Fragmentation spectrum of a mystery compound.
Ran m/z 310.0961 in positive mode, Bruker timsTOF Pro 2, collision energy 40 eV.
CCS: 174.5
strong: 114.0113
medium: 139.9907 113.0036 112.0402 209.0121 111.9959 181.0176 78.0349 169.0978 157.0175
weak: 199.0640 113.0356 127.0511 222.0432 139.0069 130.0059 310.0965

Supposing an [M+H]+ ion, M works out to 310.0961 - 1.0073 = 309.0888 Da.
Within 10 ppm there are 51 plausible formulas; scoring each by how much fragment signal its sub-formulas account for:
C14H16ClN3O3 +2.6 ppm, 96%
C13H16N3O4P +3.2 ppm, 99%
C8H17ClN7O2P +5.9 ppm, 97%
Although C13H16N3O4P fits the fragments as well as C14H16ClN3O3 does, the formula is C14H16ClN3O3 (+2.6 ppm, RDBE 8).
With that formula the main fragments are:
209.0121 C9H6ClN2O2+, loss of C5H11NO
181.0176 C8H6ClN2O+, loss of C6H11NO2
139.9907 C6H3ClNO+, loss of C8H14N2O2
114.0113 C5H5ClN+, loss of C9H12N2O3
112.0402 C5H6NO2+, loss of C9H11ClN2O
111.9959 C5H3ClN+, loss of C9H14N2O3
78.0349 C5H4N+, loss of C9H13ClN2O3
Portions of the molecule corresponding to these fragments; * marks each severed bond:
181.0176 *CCN(*)C(=O)c1ccncc1Cl
139.9907 *C(=O)c1ccncc1Cl
114.0113 *c1ccncc1Cl
112.0402 *C1CC(=O)N(C)C1=O
Identified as CCCN(C(=O)c1ccncc1Cl)C1CC(=O)N(C)C1=O (molecular formula C14H16ClN3O3).
